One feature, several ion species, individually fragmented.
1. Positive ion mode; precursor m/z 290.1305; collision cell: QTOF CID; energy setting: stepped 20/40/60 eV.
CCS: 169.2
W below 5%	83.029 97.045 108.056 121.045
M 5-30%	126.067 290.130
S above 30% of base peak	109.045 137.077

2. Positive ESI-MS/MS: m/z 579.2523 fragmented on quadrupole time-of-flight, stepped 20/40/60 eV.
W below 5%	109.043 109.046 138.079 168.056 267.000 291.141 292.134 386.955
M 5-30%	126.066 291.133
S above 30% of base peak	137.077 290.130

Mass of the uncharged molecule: 289.1232 from 290.1305 as [M+H]+; 289.1225 from 579.2523 as [2M+H]+.
Formula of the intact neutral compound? C15H16FN3O2. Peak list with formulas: from the [2M+H]+ precursor, 290.130 C15H17FN3O2+; 137.077 C9H10F+; 126.066 C5H8N3O+. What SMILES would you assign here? Cc1cc(NC(=O)C(C)(C)c2ccc(F)cc2)nc(=O)[nH]1.
